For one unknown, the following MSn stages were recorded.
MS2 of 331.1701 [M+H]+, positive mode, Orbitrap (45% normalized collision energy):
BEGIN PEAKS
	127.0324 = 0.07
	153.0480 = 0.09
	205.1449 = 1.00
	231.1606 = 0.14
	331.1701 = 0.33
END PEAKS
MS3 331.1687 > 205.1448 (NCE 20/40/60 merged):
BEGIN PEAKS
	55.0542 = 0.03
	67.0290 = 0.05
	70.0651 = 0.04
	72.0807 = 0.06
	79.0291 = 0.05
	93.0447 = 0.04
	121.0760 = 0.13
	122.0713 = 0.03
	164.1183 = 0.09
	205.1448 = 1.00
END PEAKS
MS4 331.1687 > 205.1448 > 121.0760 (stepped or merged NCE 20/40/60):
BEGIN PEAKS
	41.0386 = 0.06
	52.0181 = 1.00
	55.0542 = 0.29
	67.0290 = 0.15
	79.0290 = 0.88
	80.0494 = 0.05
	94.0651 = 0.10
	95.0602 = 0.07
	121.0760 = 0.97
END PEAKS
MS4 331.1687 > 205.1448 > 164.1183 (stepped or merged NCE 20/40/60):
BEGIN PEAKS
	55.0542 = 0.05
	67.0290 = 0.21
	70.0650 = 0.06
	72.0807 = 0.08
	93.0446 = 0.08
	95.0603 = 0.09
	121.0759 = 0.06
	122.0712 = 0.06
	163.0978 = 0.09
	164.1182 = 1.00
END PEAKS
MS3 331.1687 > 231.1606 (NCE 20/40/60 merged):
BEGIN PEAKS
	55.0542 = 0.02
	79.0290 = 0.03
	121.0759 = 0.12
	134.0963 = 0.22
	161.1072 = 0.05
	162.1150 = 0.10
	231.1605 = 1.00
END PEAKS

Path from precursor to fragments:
C16H23N6S+ -(C5H6N2S)-> C11H17N4+ -(C2H3N)-> C9H14N3+
C16H23N6S+ -(C3H4N2S)-> C13H19N4+
Formula: C16H22N6S
Smiles: C1CN(c2nccs2)CCN1c1cc(N2CCCC2)nc(C)n1
